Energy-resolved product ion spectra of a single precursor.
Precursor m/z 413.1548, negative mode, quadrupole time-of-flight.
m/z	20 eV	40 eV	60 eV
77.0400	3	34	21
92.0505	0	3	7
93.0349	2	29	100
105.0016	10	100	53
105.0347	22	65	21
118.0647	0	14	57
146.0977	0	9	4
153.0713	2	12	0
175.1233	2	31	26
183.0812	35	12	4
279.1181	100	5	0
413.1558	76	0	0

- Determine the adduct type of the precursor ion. [M-H]-
- Which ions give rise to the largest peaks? 153.0713 C12H9-; 118.0647 C8H8N-; 105.0347 C7H5O-; 105.0016 C3H5O2S-; 93.0349 C6H5O-; 77.0400 C6H5-
- State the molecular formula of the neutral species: C22H26N2O4S
- Structural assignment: O=C(NC1CCN(S(=O)(=O)C2CC2)CC1)C(Oc1ccccc1)c1ccccc1
